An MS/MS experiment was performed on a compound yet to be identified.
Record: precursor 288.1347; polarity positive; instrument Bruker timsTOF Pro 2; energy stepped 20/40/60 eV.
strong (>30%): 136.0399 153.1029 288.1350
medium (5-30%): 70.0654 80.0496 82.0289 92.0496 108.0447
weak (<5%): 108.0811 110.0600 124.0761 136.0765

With [M+H]+ as the ion type, we get M = 288.1347 - 1.0073 = 287.1274.
Q: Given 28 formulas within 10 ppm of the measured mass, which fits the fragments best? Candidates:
C8H17N9OS -0.9 ppm, 100%
C15H17N3O3 +1.5 ppm, 100%
C12H18FN3O4 -2.5 ppm, 100%
Equal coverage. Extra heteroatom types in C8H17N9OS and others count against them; C15H17N3O3 stands (+1.5 ppm, RDBE 9).
Given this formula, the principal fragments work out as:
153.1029 C8H13N2O+, loss of C7H5NO2
136.0399 C7H6NO2+, loss of C8H12N2O
108.0447 C6H6NO+, loss of C9H12N2O2
92.0496 C6H6N+, loss of C9H12N2O3
82.0289 C4H4NO+, loss of C11H14N2O2
80.0496 C5H6N+, loss of C10H12N2O3
70.0654 C4H8N+, loss of C11H10N2O3; pyrrolinium (proline/pyrrolidine immonium)
Each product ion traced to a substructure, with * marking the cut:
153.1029 *N1CCCC1c1cc(C)no1
136.0399 *C(=O)c1cncc(C)c1O
108.0447 *c1cncc(C)c1O
92.0496 *c1cncc(C)c1*
Output: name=3-methyl-5-[2-(3-methyl-1,2-oxazol-5-yl)pyrrolidine-1-carbonyl]pyridin-4-ol; formula=C15H17N3O3; smiles=N1(C(=O)c2cncc(C)c2O)CCCC1c1cc(C)no1
